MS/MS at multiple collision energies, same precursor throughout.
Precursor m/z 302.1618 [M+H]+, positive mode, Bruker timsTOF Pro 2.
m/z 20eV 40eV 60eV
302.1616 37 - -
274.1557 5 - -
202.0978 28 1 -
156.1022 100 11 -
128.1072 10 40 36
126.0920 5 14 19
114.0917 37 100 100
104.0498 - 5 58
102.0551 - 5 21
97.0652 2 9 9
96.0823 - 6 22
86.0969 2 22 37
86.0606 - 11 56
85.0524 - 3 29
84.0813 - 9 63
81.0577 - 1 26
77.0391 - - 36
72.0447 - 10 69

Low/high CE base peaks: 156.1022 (C8H14NO2+) / 114.0917 (C6H12NO+).
fragments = 156.1022 C8H14NO2+, 128.1072 C7H14NO+, 126.0920 C7H12NO+, 114.0917 C6H12NO+, 102.0551 C4H8NO2+, 96.0823 C6H10N+, 86.0969 C5H12N+, 86.0606 C4H8NO+
formula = C15H19N5O2
smiles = CC1(C)COCCN1C(=O)Cn1nnc(-c2ccccc2)n1
name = 1-(3,3-dimethylmorpholin-4-yl)-2-(5-phenyl-2H-1,2,3,4-tetrazol-2-yl)ethan-1-one
